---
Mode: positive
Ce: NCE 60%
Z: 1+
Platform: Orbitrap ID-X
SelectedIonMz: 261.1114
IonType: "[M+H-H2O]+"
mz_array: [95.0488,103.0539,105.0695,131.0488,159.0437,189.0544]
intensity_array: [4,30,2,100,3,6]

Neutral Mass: 278.1154
Precursor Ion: C15H17O4+
Formula: C15H18O5
Class: Phenylpropanoids and polyketides / Coumarins and derivatives
Smiles: COc1ccc2ccc(=O)oc2c1CC(O)C(C)(C)O
Name: Meranzin
Main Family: Rutaceae
